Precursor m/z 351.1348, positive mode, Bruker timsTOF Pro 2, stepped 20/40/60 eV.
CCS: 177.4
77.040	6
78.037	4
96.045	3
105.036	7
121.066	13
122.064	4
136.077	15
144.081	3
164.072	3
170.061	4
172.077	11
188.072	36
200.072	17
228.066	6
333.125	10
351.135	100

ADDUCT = [M+H]+
FORMULA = C20H18N2O4
FRAGMENTS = 200.072 C12H10NO2+, 188.072 C11H10NO2+, 136.077 C8H10NO+
SMILES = c1(OCC(=O)Nc2ccc(OC)cc2)cccc(Oc2ccccn2)c1
NAME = N-(4-methoxyphenyl)-2-[3-(pyridin-2-yloxy)phenoxy]acetamide
